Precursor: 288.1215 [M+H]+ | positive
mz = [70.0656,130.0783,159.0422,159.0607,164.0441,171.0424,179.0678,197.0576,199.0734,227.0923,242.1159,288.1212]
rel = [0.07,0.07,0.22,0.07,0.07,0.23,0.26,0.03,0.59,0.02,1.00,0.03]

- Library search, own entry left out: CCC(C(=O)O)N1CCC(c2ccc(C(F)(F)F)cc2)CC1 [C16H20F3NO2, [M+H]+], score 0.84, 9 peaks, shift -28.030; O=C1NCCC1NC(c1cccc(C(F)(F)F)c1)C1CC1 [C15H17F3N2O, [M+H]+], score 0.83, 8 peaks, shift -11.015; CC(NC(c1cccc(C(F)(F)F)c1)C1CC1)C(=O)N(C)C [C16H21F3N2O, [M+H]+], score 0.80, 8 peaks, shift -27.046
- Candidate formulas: C6H19Cl2N9 (+0.6 ppm), C11H17F4NO3 (-0.8 ppm), C14H16F3NO2 (+3.2 ppm), C8H19ClFN5O3 (-6.3 ppm), C9H23ClN3O3P (-8.1 ppm); 32 CHNOPSFCl formulas within 10 ppm
- Molecular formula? C14H16F3NO2
- In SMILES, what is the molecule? C1(c2ccc(C(F)(F)F)cc2)CCN(CC(=O)O)CC1
- Instrument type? Bruker timsTOF Pro 2
- Which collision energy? 40 eV
- CCS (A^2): 169.4
